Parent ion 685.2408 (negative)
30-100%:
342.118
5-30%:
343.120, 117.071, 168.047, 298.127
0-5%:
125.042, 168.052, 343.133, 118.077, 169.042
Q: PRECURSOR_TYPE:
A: [2M-H]-
Q: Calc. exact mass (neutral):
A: 343.1242
Q: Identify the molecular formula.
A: C19H21NO3S
Q: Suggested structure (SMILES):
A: O=C(c1cc(C)c(CC)s1)N1CC(C(=O)O)C(c2ccccc2)C1
Q: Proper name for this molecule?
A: rac-(3R,4R)-1-(5-ethyl-4-methylthiophene-2-carbonyl)-4-phenylpyrrolidine-3-carboxylic acid
Q: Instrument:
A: Bruker timsTOF Pro 2
Q: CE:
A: 40 eV
Q: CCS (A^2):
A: 258.8
